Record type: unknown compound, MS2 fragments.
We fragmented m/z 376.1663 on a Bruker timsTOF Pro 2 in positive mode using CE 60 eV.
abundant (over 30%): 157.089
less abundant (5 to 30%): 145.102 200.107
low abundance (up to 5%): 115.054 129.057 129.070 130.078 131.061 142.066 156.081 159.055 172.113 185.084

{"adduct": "[M+H]+", "neutral_mass": "375.1583", "formula": "C22H21N3O3", "name": "{4-oxo-4H-pyrido[1,2-a]pyrimidin-2-yl}methyl 6-tert-butyl-1H-indole-2-carboxylate", "smiles": "CC(C)(C)c1ccc2cc(C(=O)OCc3cc(=O)n4ccccc4n3)[nH]c2c1"}
